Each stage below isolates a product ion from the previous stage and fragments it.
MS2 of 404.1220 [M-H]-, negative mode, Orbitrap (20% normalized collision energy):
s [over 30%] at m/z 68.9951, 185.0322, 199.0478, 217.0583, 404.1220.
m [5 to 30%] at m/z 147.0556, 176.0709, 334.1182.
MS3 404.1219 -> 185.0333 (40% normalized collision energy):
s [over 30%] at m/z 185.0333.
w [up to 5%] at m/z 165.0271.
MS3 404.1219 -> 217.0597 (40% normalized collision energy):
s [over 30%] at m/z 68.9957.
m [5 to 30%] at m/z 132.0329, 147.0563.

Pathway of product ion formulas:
C20H17F3N3O3- -(C12H13NO3)-> C8H4F3N2-
1. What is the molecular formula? C20H18F3N3O3
2. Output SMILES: O=C(Cn1c(C(F)(F)F)nc2ccccc21)NCc1ccc2c(c1)OCCCO2
3. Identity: N-[(3,4-DIHYDRO-2H-1,5-BENZODIOXEPIN-7-YL)METHYL]-2-[2-(TRIFLUOROMETHYL)-1H-1,3-BENZODIAZOL-1-YL]ACETAMIDE
